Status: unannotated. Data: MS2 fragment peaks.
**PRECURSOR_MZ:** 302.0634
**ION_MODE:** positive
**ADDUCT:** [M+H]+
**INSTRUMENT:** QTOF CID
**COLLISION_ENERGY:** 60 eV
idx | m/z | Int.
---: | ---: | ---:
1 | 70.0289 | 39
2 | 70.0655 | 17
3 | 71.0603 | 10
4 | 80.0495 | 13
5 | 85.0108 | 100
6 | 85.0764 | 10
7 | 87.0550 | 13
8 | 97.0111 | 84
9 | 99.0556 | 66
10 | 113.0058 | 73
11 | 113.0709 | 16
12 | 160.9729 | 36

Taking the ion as [M+H]+, the neutral mass is 302.0634 - 1.0073 = 301.0561 Da.
A 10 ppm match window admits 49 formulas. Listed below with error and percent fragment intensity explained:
C9H9F2N7OS +1.3 ppm, 100%
C8H16FN3O4S2 -1.7 ppm, 100%
C11H15N3O3S2 +2.1 ppm, 100%
Equal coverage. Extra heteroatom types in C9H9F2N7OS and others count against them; C11H15N3O3S2 stands (+2.1 ppm, RDBE 6).
Which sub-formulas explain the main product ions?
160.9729 C5H5O2S2+, loss of C6H11N3O
99.0556 C4H7N2O+, loss of C7H9NO2S2
97.0111 C5H5S+, loss of C6H11N3O3S
85.0108 C4H5S+, loss of C7H11N3O3S
70.0289 C3H4NO+, loss of C8H12N2O2S2
Note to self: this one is Cc1ccsc1S(=O)(=O)N1CC(N2CCNC2=O)C1, C11H15N3O3S2.
